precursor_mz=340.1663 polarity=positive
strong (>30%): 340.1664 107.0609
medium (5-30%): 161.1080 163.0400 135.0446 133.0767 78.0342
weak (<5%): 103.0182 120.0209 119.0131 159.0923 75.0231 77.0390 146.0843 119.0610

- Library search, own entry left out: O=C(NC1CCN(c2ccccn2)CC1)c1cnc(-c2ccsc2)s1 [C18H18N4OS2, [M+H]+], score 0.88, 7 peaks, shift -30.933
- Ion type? [M+H]+
- Formula: C19H21N3O3
- Give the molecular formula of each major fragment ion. 163.0400 C9H7O3+; 161.1080 C10H13N2+; 135.0446 C8H7O2+; 133.0767 C8H9N2+; 107.0609 C6H7N2+
- Notes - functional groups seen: ester, amide, methoxy, benzene ring, pyridine, piperidine
- Molecular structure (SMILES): COC(=O)c1cccc(C(=O)NC2CCN(c3ccccn3)CC2)c1
- Which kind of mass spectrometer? Bruker timsTOF Pro 2
- Energy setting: stepped 20/40/60 eV
- Collision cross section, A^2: 186.6
